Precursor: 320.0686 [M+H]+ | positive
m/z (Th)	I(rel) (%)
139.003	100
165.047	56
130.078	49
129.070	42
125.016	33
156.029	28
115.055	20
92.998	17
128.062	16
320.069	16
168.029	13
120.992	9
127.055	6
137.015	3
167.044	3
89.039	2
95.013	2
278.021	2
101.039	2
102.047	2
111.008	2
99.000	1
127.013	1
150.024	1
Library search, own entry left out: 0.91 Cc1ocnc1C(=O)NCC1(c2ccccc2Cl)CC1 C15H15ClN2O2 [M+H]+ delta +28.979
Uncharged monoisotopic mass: 319.0611
Top-ranked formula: C16H14ClNO4
Assigned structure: O=C(O)c1coc(C(=O)NCC2(c3ccccc3Cl)CC2)c1
Which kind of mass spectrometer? Bruker timsTOF Pro 2
Which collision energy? stepped 20/40/60 eV
CCS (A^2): 172.7
